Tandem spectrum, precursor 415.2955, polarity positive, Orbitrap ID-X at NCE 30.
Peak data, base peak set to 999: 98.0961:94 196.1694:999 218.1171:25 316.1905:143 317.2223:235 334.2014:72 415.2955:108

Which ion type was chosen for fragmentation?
[M+H]+
Composition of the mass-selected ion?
C25H39N2O3+
Peak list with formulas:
317.2223 C19H29N2O2+, 316.1905 C19H26NO3+, 196.1694 C12H22NO+, 98.0961 C6H12N+
The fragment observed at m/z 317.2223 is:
C19H29N2O2+
Single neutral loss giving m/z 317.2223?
C6H10O
Which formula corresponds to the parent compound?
C25H38N2O3
Structure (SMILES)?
CCC(CC)C(=O)N1CCCC(COc2ccc(C(=O)N3CCC(C)CC3)cc2)C1
Proper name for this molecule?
2-ETHYL-1-(3-{[4-(4-METHYLPIPERIDINE-1-CARBONYL)PHENOXY]METHYL}PIPERIDIN-1-YL)BUTAN-1-ONE
